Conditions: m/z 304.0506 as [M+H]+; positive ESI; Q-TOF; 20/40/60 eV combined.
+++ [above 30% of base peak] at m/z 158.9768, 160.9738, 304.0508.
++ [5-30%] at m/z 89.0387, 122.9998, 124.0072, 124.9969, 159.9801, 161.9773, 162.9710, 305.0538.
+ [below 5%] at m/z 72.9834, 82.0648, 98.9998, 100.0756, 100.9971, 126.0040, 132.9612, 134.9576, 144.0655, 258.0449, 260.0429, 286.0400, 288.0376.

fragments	158.9768 C7H5Cl2+, 124.0072 C7H5Cl+, 122.9998 C7H4Cl+
formula	C13H15Cl2NO3
smiles	O=C(O)C1(O)CCCN(Cc2cc(Cl)ccc2Cl)C1
